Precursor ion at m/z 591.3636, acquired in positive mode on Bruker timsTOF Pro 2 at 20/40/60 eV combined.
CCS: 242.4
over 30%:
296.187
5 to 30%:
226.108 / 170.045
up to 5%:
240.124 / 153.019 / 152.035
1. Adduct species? [2M+H]+
2. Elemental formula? C16H25NO4
3. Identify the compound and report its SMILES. Cc1cc(C(=O)N(CC(C)C)CC(C)(C)C)oc1C(=O)O
